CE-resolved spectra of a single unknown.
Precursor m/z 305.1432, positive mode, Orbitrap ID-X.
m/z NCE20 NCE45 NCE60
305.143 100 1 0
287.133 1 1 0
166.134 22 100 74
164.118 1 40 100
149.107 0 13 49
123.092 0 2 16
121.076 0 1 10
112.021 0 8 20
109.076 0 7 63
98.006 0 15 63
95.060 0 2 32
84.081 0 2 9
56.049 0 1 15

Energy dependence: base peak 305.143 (C15H21N4OS+) at low CE -> 164.118 (C9H14N3+) at high CE.
{"adduct": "[M+H]+", "fragments": "166.134 C9H16N3+; 164.118 C9H14N3+; 149.107 C9H13N2+; 123.092 C7H11N2+; 112.021 C5H6NS+; 109.076 C6H9N2+; 98.006 C4H4NS+; 95.060 C5H7N2+", "formula": "C15H20N4OS", "smiles": "Cc1cc(C2CCN(C(=O)CCc3cncs3)CC2)n[nH]1"}
